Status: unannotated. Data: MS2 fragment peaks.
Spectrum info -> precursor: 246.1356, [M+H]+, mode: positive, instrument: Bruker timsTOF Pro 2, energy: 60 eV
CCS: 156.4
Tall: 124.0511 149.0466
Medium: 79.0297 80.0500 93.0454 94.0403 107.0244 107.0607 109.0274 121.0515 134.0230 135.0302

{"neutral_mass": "245.1277", "precursor_ion": "C12H16N5O+", "formula": "C12H15N5O", "groups": "aniline nitrogen, piperidine, pyrazole, pyrimidine", "smiles": "c12cnn(C)c1nc(N1CCCC3CC31)[nH]c2=O"}
